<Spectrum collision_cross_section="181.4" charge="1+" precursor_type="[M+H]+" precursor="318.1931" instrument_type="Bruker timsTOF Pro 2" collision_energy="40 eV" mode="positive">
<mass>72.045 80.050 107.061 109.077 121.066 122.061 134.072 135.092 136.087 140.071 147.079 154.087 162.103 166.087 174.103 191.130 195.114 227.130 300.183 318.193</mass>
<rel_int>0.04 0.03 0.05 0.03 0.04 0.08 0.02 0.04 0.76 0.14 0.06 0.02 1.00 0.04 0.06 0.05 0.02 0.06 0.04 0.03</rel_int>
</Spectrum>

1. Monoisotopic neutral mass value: 317.1852
2. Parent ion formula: C16H24N5O2+
3. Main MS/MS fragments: 162.103 C9H12N3+, 140.071 C7H10NO2+, 136.087 C7H10N3+
4. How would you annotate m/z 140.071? C7H10NO2+
5. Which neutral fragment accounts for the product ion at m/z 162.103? C7H12N2O2
6. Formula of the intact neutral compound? C16H23N5O2
7. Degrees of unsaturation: 8
8. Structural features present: amide; lactam; pyrimidine
9. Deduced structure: CCc1cc(N2CC(N3CC(C(=O)N(C)C)CC3=O)C2)ncn1
10. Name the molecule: 1-[1-(6-ethylpyrimidin-4-yl)azetidin-3-yl]-N,N-dimethyl-5-oxopyrrolidine-3-carboxamide
